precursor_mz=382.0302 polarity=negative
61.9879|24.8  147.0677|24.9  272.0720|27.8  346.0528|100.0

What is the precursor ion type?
[M+Cl]-
Determine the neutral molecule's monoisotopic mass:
347.0608
Which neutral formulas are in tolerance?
C15H14ClN5OS (+0.1 ppm), C12H14F5NO3S (-1.9 ppm), C18H7F2N5O (-3.1 ppm), C20H10FNO4 (+4.1 ppm); 47 CHNOPSFCl formulas within 5 ppm
Give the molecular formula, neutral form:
C15H14ClN5OS
Precursor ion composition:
C15H14Cl2N5OS-
Functional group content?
amide, thioether, benzene ring, pyrimidine, aryl chloride
Structural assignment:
S(CC(=O)Nc1ccc(Cl)cc1)c1nc2nc(C)cc(C)n2n1
MS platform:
Orbitrap ID-X
Energy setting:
stepped or merged NCE 15/20/60
